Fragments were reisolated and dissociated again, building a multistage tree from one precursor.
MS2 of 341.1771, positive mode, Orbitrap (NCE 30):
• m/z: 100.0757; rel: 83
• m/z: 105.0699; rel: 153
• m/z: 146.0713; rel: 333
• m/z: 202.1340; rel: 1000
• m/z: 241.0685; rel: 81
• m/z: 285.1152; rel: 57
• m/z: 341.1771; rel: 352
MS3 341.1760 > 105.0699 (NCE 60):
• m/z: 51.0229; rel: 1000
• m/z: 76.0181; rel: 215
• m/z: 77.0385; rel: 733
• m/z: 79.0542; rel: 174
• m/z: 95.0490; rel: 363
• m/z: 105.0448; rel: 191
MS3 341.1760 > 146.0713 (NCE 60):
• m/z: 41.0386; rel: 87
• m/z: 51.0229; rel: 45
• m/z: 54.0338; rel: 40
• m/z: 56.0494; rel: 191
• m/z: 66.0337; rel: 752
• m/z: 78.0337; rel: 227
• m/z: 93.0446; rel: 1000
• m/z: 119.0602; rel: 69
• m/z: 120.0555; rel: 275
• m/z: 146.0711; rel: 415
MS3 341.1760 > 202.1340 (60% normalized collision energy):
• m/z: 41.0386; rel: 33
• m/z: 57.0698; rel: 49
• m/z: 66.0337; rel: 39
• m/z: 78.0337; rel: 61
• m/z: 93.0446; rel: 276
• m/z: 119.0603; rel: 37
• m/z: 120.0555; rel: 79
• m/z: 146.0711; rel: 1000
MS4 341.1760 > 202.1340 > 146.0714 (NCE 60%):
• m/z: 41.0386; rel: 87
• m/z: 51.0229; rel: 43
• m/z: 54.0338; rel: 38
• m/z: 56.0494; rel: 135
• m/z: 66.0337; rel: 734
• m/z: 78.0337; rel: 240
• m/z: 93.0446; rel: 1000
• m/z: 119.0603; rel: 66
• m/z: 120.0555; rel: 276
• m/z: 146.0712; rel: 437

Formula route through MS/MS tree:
C19H22FN4O+ -(C11H14FNO)-> C8H8N3+
C19H22FN4O+ -(C7H6FNO)-> C12H16N3+ -(C4H8)-> C8H8N3+
Adduct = [M+H]+
Formula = C19H21FN4O
Name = 2-FLUORO-N-{2-[3-(2-METHYLPROPYL)-3H-IMIDAZO[4,5-B]PYRIDIN-2-YL]ETHYL}BENZAMIDE
Smiles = CC(C)Cn1c(CCNC(=O)c2ccccc2F)nc2cccnc21
